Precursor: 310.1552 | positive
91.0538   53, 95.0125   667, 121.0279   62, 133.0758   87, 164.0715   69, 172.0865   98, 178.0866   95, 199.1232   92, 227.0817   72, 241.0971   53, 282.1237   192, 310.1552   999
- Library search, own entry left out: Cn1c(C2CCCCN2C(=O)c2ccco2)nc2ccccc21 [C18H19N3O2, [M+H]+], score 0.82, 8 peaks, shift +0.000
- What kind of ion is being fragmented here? [M+H]+
- Which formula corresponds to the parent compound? C18H19N3O2
- Peak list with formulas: 282.1237 C16H16N3O2+, 172.0865 C10H10N3+, 133.0758 C8H9N2+, 121.0279 C7H5O2+, 91.0538 C7H7+
- What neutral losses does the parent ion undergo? C2H4 (ethylene) to 282.1237
- Anything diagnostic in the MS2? 91.0538 = benzyl/tropylium
- Assigned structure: CCOc1ccc(C=Nc2nc3ccccc3n2CC)c(O)c1
- Which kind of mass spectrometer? Orbitrap ID-X
- CE: merged NCE 20/45/60
